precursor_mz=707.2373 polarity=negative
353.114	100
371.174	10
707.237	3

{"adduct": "[2M-H]-", "neutral_mass": "354.1216", "formula": "C19H18N2O5", "instrument": "Bruker timsTOF Pro 2", "collision_energy": "20 eV", "ccs": "265.2"}
